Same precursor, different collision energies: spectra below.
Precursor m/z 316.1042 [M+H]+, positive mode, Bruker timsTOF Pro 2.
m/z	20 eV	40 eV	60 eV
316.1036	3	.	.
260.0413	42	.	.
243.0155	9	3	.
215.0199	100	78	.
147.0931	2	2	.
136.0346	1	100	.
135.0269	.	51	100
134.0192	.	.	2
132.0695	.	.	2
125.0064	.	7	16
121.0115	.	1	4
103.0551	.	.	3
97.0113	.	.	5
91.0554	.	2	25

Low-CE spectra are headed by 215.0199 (C9H11O2S2+); high-CE spectra are headed by 135.0269 (C8H7S+).
Formula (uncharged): C14H21NO3S2
Structure, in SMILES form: CC(Sc1ccc(S(C)(=O)=O)cc1)C(=O)NC(C)(C)C
Can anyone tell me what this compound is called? N-tert-butyl-2-[(4-methanesulfonylphenyl)sulfanyl]propanamide
